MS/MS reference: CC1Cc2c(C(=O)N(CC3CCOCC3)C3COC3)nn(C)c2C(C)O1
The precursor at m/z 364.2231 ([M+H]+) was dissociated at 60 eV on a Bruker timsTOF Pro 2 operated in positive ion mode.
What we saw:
<pre>
80.0496 (3) = C5H6N+
148.0879 (11) = C8H10N3+
149.0714 (100) = C8H9N2O+
192.1139 (9) = C10H14N3O+
193.0980 (21) = C10H13N2O2+
</pre>
